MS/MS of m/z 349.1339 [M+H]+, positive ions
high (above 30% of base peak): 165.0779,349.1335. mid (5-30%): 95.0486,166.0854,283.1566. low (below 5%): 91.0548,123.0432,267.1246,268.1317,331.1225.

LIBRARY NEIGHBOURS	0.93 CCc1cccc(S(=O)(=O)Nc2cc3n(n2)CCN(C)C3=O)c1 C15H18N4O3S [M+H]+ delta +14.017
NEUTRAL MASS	348.1256
FORMULA	C16H20N4O3S
FRAGMENTS	165.0779 C7H9N4O+; 91.0548 C7H7+
SMILES	CCCc1ccc(S(=O)(=O)Nc2cc3n(n2)CCN(C)C3=O)cc1
INSTRUMENT	Bruker timsTOF Pro 2
COLLISION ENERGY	20/40/60 eV combined
CCS	189.2
